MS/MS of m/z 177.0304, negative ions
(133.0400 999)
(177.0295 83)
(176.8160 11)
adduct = [M-H]-
formula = C8H6N2O3
smiles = c12ccc(C(=O)O)cn1cc(O)n2
instrument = Orbitrap ID-X
collision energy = NCE 15%
